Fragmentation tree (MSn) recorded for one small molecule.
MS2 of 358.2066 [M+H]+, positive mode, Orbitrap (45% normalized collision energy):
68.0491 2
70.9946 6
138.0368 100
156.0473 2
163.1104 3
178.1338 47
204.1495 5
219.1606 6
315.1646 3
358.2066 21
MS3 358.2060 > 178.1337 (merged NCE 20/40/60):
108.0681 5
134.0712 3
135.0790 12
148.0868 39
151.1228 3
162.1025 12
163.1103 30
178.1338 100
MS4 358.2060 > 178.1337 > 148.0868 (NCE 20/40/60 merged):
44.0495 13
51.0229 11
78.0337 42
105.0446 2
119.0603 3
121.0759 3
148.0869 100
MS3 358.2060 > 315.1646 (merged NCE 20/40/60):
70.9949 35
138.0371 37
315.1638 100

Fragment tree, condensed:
C19H28N5S+ -(C9H12N2S)-> C10H16N3+ -(C2H6)-> C8H10N3+
C19H28N5S+ -(C2H5N)-> C17H23N4S+
Proposed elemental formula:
C19H27N5S
Canonical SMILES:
CC(C)(C)c1cc(N2CCN(Cc3csc(C4CC4)n3)CC2)ncn1
